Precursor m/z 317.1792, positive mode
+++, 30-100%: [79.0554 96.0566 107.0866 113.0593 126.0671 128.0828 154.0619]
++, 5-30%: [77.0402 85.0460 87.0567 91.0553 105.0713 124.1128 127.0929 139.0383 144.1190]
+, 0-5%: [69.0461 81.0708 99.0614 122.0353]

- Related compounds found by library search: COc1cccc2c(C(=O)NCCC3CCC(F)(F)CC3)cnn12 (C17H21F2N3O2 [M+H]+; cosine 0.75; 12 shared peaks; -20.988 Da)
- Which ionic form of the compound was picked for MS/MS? [M+H]+
- Based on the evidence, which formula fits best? C14H22F2N4O2
- Precursor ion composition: C14H23F2N4O2+
- Propose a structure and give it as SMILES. COc1nn(C)cc1NC(=O)NCCC1CCC(F)(F)CC1
- MS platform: Bruker timsTOF Pro 2
- Which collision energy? 40 eV
- Collision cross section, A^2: 180.2
